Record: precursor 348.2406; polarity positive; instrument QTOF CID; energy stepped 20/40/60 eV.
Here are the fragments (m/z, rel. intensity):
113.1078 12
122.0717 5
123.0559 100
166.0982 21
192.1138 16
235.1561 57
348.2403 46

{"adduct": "[M+H]+", "neutral_mass": "347.2321", "precursor_ion": "C18H30N5O2+", "fragments": "235.1561 C12H19N4O+; 192.1138 C10H14N3O+; 166.0982 C8H12N3O+; 123.0559 C6H7N2O+; 122.0717 C6H8N3+; 113.1078 C6H13N2+", "formula": "C18H29N5O2", "rdbe": "7", "groups": "amide, tertiary amine, piperazine, pyrazole", "smiles": "Cc1cc(C(=O)N2CCN(C(C)C(=O)NC3CCCC3)CC2)nn1C"}
